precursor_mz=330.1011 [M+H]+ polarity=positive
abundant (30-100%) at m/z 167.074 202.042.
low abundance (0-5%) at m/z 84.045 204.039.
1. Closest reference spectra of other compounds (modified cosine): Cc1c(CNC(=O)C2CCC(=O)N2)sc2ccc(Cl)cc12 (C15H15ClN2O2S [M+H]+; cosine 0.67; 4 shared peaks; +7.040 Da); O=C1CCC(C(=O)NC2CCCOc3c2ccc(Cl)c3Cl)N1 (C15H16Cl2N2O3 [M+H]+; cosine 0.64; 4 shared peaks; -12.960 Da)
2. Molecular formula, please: C17H16ClN3O2
3. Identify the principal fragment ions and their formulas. 202.042 C12H9ClN+; 167.074 C12H9N+
4. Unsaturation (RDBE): 11
5. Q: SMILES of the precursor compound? O=C1CCC(C(=O)NC(c2cccc(Cl)c2)c2ccccn2)N1
6. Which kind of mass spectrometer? Bruker timsTOF Pro 2
7. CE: 40 eV
8. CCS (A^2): 180.2
